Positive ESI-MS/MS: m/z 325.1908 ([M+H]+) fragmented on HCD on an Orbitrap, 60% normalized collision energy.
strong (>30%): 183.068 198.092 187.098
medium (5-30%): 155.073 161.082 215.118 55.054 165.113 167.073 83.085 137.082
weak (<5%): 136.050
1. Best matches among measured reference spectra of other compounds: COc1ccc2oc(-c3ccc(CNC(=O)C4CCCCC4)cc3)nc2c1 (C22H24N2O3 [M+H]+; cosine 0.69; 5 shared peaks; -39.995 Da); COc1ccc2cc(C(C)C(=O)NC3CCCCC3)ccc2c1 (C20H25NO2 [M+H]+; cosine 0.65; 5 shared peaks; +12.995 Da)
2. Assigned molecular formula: C20H24N2O2
3. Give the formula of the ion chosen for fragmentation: C20H25N2O2+
4. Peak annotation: 215.118 C13H15N2O+; 198.092 C13H12NO+; 183.068 C12H9NO+; 155.073 C11H9N+; 55.054 C4H7+
5. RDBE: 10
6. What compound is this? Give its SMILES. COc1ccc(-c2ncccc2CNC(=O)CC2CCCC2)cc1
7. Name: 2-CYCLOPENTYL-N-{[2-(4-METHOXYPHENYL)PYRIDIN-3-YL]METHYL}ACETAMIDE
